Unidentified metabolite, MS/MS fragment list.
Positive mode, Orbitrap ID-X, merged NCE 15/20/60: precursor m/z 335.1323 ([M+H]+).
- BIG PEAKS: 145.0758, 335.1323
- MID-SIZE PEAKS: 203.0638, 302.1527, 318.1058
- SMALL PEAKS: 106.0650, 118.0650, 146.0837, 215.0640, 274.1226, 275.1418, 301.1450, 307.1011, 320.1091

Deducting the [M+H]+ adduct from the precursor gives 335.1323 - 1.0073 = 334.1250 Da.
Exam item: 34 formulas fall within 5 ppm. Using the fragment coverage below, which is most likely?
C11H14N10O3 0.0 ppm, 81%
C19H18N4S -0.6 ppm, 98%
C18H20ClFN2O +0.6 ppm, 81%
C9H16F2N10S +0.6 ppm, 98%
C13H17F3N4O3 -0.8 ppm, 81%
Coverage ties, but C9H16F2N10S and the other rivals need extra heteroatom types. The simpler C19H18N4S is right (-0.6 ppm; RDBE 13).
Fragment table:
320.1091 C18H16N4S+, loss of a methyl radical (CH3)
318.1058 C19H16N3S+, loss of ammonia (H3N)
203.0638 C11H11N2S+, loss of C8H8N2
145.0758 C9H9N2+, loss of C10H10N2S
Suggested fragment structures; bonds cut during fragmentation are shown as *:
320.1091 *c1ccc2nc(CSc3nc4c(cc3C#N)CCCC4)[nH]c2c1
203.0638 *CSc1nc2c(cc1C#N)CCCC2
145.0758 *Cc1nc2ccc(C)cc2[nH]1
Annotation: Cc1ccc2nc(CSc3nc4c(cc3C#N)CCCC4)[nH]c2c1, C19H18N4S
